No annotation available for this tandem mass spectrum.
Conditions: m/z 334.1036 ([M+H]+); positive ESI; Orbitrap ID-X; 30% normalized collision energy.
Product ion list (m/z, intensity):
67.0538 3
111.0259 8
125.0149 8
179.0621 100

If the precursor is [M+H]+, then M = 334.1036 - 1.0073 = 333.0963 Da.
Accurate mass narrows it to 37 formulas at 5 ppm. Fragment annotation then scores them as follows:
C13H17F2N3O3S +1.4 ppm, 100%
C10H18F3N3O4S -2.1 ppm, 100%
C18H20ClNOS +2.7 ppm, 100%
Tie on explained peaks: C18H20ClNOS vs C13H17F2N3O3S. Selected C18H20ClNOS at +2.7 ppm, RDBE 9.
Main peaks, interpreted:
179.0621 C11H12Cl+, loss of C7H9NOS
125.0149 C7H6Cl+, loss of C11H15NOS; chlorobenzyl
111.0259 C6H7S+, loss of C12H14ClNO
Assigned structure O=C(NCCc1ccsc1)C1(c2ccc(Cl)cc2)CCCC1; molecular formula C18H20ClNOS.
